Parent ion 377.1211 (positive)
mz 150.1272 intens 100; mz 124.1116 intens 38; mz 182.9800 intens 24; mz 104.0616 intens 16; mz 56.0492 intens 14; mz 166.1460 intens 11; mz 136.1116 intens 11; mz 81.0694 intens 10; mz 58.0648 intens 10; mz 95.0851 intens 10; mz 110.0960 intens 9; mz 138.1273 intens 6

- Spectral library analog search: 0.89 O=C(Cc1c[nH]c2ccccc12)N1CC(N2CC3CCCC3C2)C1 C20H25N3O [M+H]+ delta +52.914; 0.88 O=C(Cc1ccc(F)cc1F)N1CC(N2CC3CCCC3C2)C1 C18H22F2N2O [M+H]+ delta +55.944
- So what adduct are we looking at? [M+H]+
- Neutral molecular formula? C19H25BrN2O
- IHD? 8
- Annotated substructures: amide; tertiary amine; benzene ring; pyrrolidine; aryl bromide
- Can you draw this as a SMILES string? O=C(CCc1ccccc1Br)N1CC(N2CC3CCCC3C2)C1
- Instrument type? Orbitrap ID-X
- Collision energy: NCE 60
